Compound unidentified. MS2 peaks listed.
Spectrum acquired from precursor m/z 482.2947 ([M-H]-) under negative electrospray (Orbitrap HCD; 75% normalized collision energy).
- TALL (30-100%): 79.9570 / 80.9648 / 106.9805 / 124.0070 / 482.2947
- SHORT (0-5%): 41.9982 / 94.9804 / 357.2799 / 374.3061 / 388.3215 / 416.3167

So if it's [M-H]-, the molecule itself is 482.2947 + 1.0073 = 483.3020 Da.
Accurate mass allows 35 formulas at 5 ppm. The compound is C26H45NO5S (+0.3 ppm, 5 rings plus double bonds).
Candidate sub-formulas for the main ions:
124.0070 C2H6NO3S-, loss of C24H38O2; taurine
106.9805 C2H3O3S-, loss of C24H41NO2
94.9804 CH3O3S-, loss of C25H41NO2
80.9648 HO3S-, loss of C26H43NO2
79.9570 O3S-, loss of C26H44NO2; SO3 radical anion
Give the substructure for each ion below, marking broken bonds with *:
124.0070 *NCCS(=O)(=O)O
106.9805 *CCS(=O)(=O)O
94.9804 *CS(=O)(=O)O
80.9648 *S(=O)(=O)O
Identify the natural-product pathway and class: Terpenoids > Steroids > Cholane steroids
Output: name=Taurolithocholic acid; formula=C26H45NO5S; smiles=CC(CCC(=O)NCCS(=O)(=O)O)C1CCC2C3CCC4CC(O)CCC4(C)C3CCC12C
